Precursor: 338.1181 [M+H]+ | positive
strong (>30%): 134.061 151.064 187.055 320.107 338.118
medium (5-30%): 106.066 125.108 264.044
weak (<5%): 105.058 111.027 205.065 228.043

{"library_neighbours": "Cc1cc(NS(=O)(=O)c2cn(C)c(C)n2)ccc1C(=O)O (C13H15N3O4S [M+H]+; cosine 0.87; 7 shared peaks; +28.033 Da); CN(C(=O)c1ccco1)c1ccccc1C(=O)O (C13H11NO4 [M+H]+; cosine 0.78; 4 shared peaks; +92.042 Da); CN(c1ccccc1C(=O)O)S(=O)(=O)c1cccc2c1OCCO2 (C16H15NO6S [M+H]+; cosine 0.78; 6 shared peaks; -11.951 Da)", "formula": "C15H19N3O4S", "fragments": "320.107 C15H18N3O3S+; 151.064 C8H9NO2+; 134.061 C8H8NO+", "neutral_losses": "H2O (water) to 320.107", "rdbe": "8", "smiles": "Cc1c(NS(=O)(=O)c2cn(CC(C)C)cn2)cccc1C(=O)O", "instrument": "Bruker timsTOF Pro 2", "collision_energy": "20 eV", "ccs": "176.6"}
